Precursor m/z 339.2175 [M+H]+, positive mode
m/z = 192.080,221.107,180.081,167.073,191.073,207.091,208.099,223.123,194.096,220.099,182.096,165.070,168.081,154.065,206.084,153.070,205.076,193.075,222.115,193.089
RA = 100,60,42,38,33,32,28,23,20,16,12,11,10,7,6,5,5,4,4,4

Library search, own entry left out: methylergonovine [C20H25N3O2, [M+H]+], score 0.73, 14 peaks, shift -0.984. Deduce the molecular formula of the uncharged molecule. C20H26N4O. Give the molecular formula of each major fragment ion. 223.123 C15H15N2+; 221.107 C15H13N2+; 208.099 C14H12N2+; 207.091 C14H11N2+; 192.080 C14H10N+; 191.073 C14H9N+; 180.081 C13H10N+; 167.073 C12H9N+. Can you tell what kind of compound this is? Quinolines and derivatives / Indoloquinolines. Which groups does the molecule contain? tertiary amine; urea; benzene ring; indole. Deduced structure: c12c3c[nH]c1cccc2C1=CC(NC(=O)N(CC)CC)CN(C)C1C3. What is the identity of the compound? Lisuride. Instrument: Orbitrap ID-X. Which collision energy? NCE 60%.
